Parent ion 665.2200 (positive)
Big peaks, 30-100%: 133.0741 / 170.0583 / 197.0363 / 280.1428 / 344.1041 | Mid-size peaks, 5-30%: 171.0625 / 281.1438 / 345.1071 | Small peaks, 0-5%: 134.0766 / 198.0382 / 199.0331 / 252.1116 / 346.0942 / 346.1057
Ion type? [2M+Na]+
Formula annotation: C15H19N3O3S
Propose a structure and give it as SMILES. C1Cc2cccc(O)c2N(S(=O)(=O)c2cn(C(C)C)cn2)C1
Instrument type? Bruker timsTOF Pro 2
Which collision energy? 40 eV
Collision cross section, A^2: 246.8
